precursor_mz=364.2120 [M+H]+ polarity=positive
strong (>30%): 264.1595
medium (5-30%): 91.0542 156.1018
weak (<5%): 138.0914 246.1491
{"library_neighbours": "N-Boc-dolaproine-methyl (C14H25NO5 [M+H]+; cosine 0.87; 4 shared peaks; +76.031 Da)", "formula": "C20H29NO5", "fragments": "264.1595 C15H22NO3+, 156.1018 C8H14NO2+, 91.0542 C7H7+", "neutral_losses": "C5H8O2 (a Boc group, as isobutene + CO2) to 264.1595", "smiles": "CC(C(=O)OCc1ccccc1)C(O)C1CCCN1C(=O)OC(C)(C)C", "instrument": "Orbitrap ID-X", "collision_energy": "20% (normalized)"}
